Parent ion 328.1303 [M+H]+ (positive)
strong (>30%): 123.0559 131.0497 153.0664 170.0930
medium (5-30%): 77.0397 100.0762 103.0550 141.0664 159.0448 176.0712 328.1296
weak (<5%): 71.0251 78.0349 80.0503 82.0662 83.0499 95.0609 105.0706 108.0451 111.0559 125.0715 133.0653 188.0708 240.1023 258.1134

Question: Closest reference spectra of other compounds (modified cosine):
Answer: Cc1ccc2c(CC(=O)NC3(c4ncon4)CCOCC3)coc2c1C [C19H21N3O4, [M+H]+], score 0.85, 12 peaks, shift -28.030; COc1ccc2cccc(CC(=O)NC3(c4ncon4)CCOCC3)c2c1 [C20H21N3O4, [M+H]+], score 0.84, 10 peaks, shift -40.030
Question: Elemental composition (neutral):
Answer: C17H17N3O4
Question: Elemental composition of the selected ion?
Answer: C17H18N3O4+
Question: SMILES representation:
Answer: o1cc(CC(=O)NC2(c3ncon3)CCOCC2)c2ccccc12
Question: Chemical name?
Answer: 2-(1-benzofuran-3-yl)-N-[4-(1,2,4-oxadiazol-3-yl)oxan-4-yl]acetamide
Question: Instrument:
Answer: Bruker timsTOF Pro 2
Question: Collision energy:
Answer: stepped 20/40/60 eV
